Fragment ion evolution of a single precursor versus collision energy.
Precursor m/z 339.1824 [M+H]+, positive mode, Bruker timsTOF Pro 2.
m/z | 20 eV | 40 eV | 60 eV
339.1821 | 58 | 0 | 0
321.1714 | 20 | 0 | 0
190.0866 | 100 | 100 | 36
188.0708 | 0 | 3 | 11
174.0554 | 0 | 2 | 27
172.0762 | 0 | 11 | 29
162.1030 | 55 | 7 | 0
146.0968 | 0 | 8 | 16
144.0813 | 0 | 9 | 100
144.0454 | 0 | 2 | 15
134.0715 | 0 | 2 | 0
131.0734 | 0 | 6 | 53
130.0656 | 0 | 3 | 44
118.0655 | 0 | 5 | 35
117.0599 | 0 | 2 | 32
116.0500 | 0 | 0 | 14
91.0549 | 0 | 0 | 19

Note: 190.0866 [C11H12NO2+] is the top peak at low CE, replaced by 144.0813 [C10H10N+] once the energy is high.
{"fragments": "321.1714 C19H21N4O+, 190.0866 C11H12NO2+, 188.0708 C11H10NO2+, 174.0554 C10H8NO2+, 172.0762 C11H10NO+, 162.1030 C9H12N3+, 146.0968 C10H12N+, 144.0813 C10H10N+", "formula": "C19H22N4O2", "smiles": "O=C(O)c1cccc2c1CCCN2Cc1nnc(C2CC2)n1C1CC1", "name": "1-[(4,5-dicyclopropyl-4H-1,2,4-triazol-3-yl)methyl]-1,2,3,4-tetrahydroquinoline-5-carboxylic acid"}
